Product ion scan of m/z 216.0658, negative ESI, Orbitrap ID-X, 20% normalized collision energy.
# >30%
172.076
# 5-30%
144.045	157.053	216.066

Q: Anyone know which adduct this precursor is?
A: [M-H]-
Q: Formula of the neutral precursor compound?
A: C12H11NO3
Q: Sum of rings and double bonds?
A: 8
Q: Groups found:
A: carboxylic acid; benzene ring; pyridine
Q: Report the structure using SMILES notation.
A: c12ccccc1c(=O)n(C(C)C(=O)O)cc2
